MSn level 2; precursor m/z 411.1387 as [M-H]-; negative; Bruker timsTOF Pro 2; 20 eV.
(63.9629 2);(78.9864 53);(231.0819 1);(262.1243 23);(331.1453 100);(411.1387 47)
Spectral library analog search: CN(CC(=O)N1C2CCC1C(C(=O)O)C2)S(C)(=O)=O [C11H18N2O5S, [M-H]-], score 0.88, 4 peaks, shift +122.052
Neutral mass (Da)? 412.1450
Molecular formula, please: C14H28N4O6S2
Assign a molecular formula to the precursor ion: C14H27N4O6S2-
Write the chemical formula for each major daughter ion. 331.1453 C13H23N4O4S-; 262.1243 C10H20N3O3S-; 78.9864 CH3O2S-
Please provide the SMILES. CCS(=O)(=O)NCC(=O)N1CCCC1CN(C)C(=O)CN(C)S(C)(=O)=O
